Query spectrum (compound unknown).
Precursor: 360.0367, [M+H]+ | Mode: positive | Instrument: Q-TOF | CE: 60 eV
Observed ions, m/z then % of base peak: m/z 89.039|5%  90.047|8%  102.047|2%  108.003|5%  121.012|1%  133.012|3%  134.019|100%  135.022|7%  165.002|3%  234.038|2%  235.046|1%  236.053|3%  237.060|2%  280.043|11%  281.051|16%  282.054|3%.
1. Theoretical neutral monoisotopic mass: 359.0286
2. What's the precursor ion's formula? C17H14NO4S2+
3. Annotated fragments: 281.051 C16H11NO2S+; 280.043 C16H10NO2S+; 236.053 C15H10NS+; 108.003 C6H4S+; 89.039 C7H5+
4. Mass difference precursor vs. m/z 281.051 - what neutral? CH3O2S
5. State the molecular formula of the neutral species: C17H13NO4S2
6. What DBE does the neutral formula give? 12
7. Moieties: carboxylic acid, benzene ring, thiazole
8. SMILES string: c1ccc(C(=O)O)cc1-c1nc(-c2ccc(S(C)(=O)=O)cc2)cs1
9. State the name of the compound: 3-[4-(4-methanesulfonylphenyl)-1,3-thiazol-2-yl]benzoic acid
